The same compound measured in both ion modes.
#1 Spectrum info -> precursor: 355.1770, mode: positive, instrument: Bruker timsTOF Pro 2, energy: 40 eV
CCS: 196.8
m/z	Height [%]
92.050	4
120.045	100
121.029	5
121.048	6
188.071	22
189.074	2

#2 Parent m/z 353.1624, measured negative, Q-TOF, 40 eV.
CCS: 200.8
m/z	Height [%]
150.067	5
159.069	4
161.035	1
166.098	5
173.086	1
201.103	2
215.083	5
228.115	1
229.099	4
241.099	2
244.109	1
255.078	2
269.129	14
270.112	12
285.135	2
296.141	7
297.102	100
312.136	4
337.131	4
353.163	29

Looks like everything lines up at 354.1697 from 355.1770 as [M+H]+, 354.1697 from 353.1624 as [M-H]- neutral.
Q: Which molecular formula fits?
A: C19H22N4O3
Q: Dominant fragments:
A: from the [M+H]+ precursor, 188.071 C11H10NO2+; 120.045 C7H6NO+; 92.050 C6H6N+
Q: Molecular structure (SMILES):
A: Cc1noc(C2CCN(C(=O)c3ccc(NC(=O)C4CC4)cc3)CC2)n1
Q: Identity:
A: N-{4-[4-(3-methyl-1,2,4-oxadiazol-5-yl)piperidine-1-carbonyl]phenyl}cyclopropanecarboxamide
